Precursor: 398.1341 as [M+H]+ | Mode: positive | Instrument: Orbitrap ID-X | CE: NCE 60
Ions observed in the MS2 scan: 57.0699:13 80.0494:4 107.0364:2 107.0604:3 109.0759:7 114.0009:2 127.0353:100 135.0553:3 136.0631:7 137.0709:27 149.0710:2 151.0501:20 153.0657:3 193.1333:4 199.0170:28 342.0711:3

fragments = 199.0170 C7H7N2O3S+, 193.1333 C11H17N2O+, 137.0709 C7H9N2O+, 136.0631 C7H8N2O+, 127.0353 C7H5F2+, 109.0759 C6H9N2+, 80.0494 C5H6N+, 57.0699 C4H9+
formula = C18H21F2N3O3S
groups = lactam; sulfonamide; benzene ring; aryl fluoride
smiles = CC(C)CN1CCn2cc(S(=O)(=O)NCc3ccc(F)cc3F)cc2C1=O
